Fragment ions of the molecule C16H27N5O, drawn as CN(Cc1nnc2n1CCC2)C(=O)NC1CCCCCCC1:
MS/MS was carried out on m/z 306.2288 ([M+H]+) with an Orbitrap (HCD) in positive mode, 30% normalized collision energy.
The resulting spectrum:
110.0712 70 C5H8N3+
138.1276 33 C9H16N+
153.1134 100 C7H13N4+
181.1334 8 C10H17N2O+
306.2294 35 C16H28N5O+
